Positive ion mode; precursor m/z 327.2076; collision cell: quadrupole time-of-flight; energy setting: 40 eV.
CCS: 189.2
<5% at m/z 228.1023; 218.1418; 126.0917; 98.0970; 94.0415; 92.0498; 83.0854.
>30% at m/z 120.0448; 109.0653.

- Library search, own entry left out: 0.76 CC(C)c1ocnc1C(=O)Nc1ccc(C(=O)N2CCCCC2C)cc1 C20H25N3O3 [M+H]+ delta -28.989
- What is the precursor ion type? [M+H]+
- Which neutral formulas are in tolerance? C11H28FN6O2P (+2.4 ppm), C20H26N2O2 (+2.7 ppm), C14H28F2N2O4 (-4.3 ppm), C15H26F4N2O (+6.7 ppm); 27 CHNOPSFCl formulas within 10 ppm
- What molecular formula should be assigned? C20H26N2O2
- how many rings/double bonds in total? 9
- Inferred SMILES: CCc1ccc(CNc2ccc(C(=O)N3CCCCC3C)cc2)o1
